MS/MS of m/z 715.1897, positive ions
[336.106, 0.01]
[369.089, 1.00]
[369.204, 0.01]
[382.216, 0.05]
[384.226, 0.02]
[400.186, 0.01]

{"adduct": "[2M+Na]+", "formula": "C17H18N2O4S", "precursor_ion": "C34H36N4NaO8S2+", "instrument": "Bruker timsTOF Pro 2", "collision_energy": "20 eV", "ccs": "253.9"}
